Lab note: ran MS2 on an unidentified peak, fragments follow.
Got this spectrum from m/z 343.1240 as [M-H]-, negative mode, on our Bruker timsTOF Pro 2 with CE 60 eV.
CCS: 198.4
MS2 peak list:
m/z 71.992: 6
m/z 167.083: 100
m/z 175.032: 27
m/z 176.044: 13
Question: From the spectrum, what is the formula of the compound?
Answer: C17H20N4O2S
Question: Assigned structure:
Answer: NC(=O)C1CCCCC1NC(=O)Nc1nc(-c2ccccc2)cs1
